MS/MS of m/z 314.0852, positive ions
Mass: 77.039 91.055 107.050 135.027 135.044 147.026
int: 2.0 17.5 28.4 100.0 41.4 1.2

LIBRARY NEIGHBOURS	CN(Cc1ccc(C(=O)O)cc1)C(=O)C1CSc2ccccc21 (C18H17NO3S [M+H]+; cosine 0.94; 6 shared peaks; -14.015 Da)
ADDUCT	[M+H]+
NEUTRAL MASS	313.0773
FORMULA	C17H15NO3S
DIAGNOSTIC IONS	91.055 = benzyl/tropylium, 77.039 = phenyl
SMILES	O=C(O)c1ccc(CNC(=O)C2CSc3ccccc32)cc1
INSTRUMENT	Bruker timsTOF Pro 2
COLLISION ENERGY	40 eV
CCS	176.3
